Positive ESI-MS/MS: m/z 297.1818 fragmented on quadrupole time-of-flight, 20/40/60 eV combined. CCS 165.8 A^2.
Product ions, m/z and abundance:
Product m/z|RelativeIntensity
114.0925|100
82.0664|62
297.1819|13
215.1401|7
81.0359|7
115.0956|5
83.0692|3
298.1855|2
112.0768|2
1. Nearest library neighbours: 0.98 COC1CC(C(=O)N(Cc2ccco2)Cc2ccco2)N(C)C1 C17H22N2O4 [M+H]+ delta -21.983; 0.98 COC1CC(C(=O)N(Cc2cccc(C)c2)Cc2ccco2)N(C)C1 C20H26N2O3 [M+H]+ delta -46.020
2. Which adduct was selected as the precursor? [M+H]+
3. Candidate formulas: C15H24N2O4 (+3.1 ppm), C9H25N6O3P (+6.6 ppm), C16H25FN2S (+7.7 ppm), C8H21FN8O3 (+8.3 ppm); 21 CHNOPSFCl formulas within 10 ppm
4. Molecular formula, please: C15H24N2O4
5. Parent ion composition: C15H25N2O4+
6. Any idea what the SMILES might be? COCCN(Cc1ccco1)C(=O)C1CC(OC)CN1C
